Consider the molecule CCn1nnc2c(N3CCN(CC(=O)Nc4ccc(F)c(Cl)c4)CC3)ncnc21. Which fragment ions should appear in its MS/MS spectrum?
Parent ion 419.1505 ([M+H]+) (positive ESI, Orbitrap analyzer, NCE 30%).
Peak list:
strong (>30%): 191.1037 [C8H11N6+] 246.1461 [C11H16N7+]
medium (5-30%): 220.1304 [C9H14N7+] 419.1502 [C18H21ClFN8O+] 217.1197 [C10H13N6+] 135.0663 82.0649 [C5H8N+]
weak (<5%): 165.0881 [C6H9N6+] 163.0977 255.0695 [C12H13ClFN2O+]
